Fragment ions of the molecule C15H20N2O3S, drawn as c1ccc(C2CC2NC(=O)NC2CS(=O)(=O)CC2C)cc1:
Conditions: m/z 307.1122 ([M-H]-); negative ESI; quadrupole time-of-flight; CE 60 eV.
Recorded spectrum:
mass = { 63.9653, 78.9852, 110.0617, 115.0576, 128.0508, 130.0292, 130.0647, 145.0519 };
h = { 100, 93, 87, 22, 3, 6, 6, 13 };
label = ["", "CH3O2S-", "C6H8NO-", "", "C9H6N-", "", "C9H8N-", "C9H7NO-"]
CCS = 174.0
